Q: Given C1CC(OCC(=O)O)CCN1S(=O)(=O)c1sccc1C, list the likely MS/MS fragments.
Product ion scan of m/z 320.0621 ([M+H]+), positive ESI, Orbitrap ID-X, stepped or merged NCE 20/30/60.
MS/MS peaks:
m/e int
160.973 100
189.999 57
244.046 44
113.005 31
97.011 23
53.039 19
85.011 17
82.065 6
180.984 5
84.081 5
320.062 4
